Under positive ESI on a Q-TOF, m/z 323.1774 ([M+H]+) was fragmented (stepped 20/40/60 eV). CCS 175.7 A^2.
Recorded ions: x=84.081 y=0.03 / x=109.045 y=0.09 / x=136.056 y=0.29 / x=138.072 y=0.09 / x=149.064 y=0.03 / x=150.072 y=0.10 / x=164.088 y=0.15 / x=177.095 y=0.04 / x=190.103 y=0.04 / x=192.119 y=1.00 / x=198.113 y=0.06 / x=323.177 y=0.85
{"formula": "C17H23FN2O3", "smiles": "c1(C)ccc(F)c(N2CCCC(NC(=O)C3COCCO3)C2)c1"}
